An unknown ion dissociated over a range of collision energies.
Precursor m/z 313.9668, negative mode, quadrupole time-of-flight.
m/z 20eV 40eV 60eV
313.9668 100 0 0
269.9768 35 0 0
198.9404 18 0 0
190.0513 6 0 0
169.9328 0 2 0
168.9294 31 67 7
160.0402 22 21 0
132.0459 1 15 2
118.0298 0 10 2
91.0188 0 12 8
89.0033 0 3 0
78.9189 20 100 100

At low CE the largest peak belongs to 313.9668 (C11H9BrNO5-); by high CE, 78.9189 (Br-) is largest.
{"adduct": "[M-H]-", "fragments": "269.9768 C10H9BrNO3-; 198.9404 C7H4BrO2-; 168.9294 C6H2BrO-; 160.0402 C9H6NO2-; 91.0188 C6H3O-; 78.9189 Br-", "formula": "C11H10BrNO5", "smiles": "CC(NC(=O)c1cc(Br)c2c(c1)OCO2)C(=O)O", "name": "(2R)-2-[(7-bromo-1,3-dioxaindan-5-yl)formamido]propanoic acid"}
